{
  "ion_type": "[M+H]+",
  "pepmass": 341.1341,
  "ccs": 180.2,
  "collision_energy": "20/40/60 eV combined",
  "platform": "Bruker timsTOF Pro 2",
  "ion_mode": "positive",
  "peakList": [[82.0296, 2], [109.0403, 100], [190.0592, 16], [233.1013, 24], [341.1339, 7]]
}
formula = C14H15F3N6O
fragments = 233.1013 C9H12F3N4+, 190.0592 C7H7F3N3+, 109.0403 C5H5N2O+
groups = amide; piperazine; pyrazole; pyrimidine; trifluoromethyl
smiles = Cc1[nH]ncc1C(=O)N1CCN(c2nccc(C(F)(F)F)n2)CC1
